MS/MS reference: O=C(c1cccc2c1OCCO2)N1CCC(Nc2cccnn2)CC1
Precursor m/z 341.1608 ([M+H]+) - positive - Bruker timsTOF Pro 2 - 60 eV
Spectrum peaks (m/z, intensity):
77.0387,21; 79.0178,5; 79.0544,17; 91.0180,3; 93.0337,5; 107.0130,99; 107.0496,22; 119.0131,3; 121.0290,8; 135.0080,3; 135.0446,14; 137.0238,12; 163.0397,100
CCS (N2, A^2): 173.5
